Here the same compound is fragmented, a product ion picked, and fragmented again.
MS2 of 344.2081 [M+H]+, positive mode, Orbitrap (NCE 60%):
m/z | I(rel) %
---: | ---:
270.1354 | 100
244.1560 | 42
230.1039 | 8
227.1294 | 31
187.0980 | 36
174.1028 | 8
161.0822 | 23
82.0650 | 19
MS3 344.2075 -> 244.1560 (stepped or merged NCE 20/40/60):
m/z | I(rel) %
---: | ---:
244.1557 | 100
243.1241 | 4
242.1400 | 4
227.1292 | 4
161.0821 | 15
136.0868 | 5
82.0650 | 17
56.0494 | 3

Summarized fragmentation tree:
C18H26N5O2+ -(C5H8O2)-> C13H18N5+
formula: C18H25N5O2
smiles: CC(C)(C)OC(=O)N1CCC(c2nnc3ccc(C4CC4)nn23)CC1
